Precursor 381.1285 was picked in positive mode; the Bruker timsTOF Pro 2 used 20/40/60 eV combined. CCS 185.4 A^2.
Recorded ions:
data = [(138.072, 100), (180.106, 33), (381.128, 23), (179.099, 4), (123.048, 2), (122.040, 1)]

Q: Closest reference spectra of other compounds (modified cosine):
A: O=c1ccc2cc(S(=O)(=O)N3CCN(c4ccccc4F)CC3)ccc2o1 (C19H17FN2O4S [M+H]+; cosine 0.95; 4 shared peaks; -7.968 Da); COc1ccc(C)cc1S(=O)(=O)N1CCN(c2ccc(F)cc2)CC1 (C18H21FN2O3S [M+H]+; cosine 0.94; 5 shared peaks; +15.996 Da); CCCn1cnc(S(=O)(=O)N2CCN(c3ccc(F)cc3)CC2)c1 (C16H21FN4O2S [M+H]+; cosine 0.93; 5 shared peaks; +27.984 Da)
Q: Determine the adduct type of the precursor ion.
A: [M+H]+
Q: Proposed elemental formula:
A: C18H21FN2O4S
Q: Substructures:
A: methoxy, aniline nitrogen, sulfonamide, benzene ring, piperazine, aryl fluoride
Q: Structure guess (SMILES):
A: c1cc(F)ccc1N1CCN(S(=O)(=O)c2cc(OC)ccc2OC)CC1
